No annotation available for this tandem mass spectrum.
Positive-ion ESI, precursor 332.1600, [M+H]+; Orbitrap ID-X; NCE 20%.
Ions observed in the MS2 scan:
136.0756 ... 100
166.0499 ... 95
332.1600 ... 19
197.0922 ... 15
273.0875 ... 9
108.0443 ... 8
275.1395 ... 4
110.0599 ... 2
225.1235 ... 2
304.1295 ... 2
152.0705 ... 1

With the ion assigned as [M+H]+, the free molecule has mass 332.1600 - 1.0073 = 331.1527.
We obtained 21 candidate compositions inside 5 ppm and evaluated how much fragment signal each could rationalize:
C15H23F2N3OS -0.8 ppm, 100%
C17H21N3O4 -1.5 ppm, 100%
C14H22FN3O5 -4.9 ppm, 100%
Result: C17H21N3O4 (-1.5 ppm, RDBE 9). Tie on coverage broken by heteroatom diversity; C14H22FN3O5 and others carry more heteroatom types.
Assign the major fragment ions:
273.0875 C14H13N2O4+, loss of C3H9N
197.0922 C9H13N2O3+, loss of C8H9NO
166.0499 C8H8NO3+, loss of C9H14N2O
136.0756 C8H10NO+, loss of C9H12N2O3
108.0443 C6H6NO+, loss of C11H16N2O3
Possible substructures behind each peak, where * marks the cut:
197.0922 *N(C)C(=O)c1ccc(OC)nc1OC
166.0499 *C(=O)c1ccc(OC)nc1OC
136.0756 *Cc1cccnc1OCC
ID: CCOc1ncccc1CN(C)C(=O)c1ccc(OC)nc1OC  FORMULA: C17H21N3O4
